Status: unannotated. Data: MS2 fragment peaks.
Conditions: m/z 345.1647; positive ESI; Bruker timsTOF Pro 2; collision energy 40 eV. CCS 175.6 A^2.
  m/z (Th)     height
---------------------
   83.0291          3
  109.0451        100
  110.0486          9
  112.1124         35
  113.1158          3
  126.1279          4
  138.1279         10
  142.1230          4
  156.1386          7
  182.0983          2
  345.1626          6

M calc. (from [M+H]+): 345.1647 - 1.0073 = 344.1574 Da
Accurate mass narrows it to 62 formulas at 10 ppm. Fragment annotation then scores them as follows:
C14H19F3N6O +0.5 ppm, 93%
C16H25FN2O3S +1.3 ppm, 98%
C16H23ClF2N4 -1.5 ppm, 92%
Formula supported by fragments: C16H25FN2O3S, +1.3 ppm, RDBE 5.
Going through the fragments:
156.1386 C9H18NO+, loss of C7H8FNO2S
142.1230 C8H16NO+, loss of C8H10FNO2S
138.1279 C9H16N+, loss of C7H10FNO3S
126.1279 C8H16N+, loss of C8H10FNO3S
112.1124 C7H14N+, loss of C9H12FNO3S
109.0451 C7H6F+, loss of C9H20N2O3S; fluorobenzyl
Record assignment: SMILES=CC1CCN(CC(O)CNS(=O)(=O)Cc2ccccc2F)CC1; formula=C16H25FN2O3S
